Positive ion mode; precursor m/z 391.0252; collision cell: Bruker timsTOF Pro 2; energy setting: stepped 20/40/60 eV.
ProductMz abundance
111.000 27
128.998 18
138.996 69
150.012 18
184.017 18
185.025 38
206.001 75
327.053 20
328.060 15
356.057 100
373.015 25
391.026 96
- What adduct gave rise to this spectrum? [M+H]+
- What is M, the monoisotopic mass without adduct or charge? 390.0174
- MS2 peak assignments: 356.057 C18H13ClN2O4+; 206.001 C10H5ClNO2+; 138.996 C7H4ClO+
- Formula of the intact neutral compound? C18H12Cl2N2O4
- Unsaturation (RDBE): 13
- Structure, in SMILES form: O=C(Nc1cc2c(cc1Cl)OCCO2)c1cc(-c2cccc(Cl)c2)on1
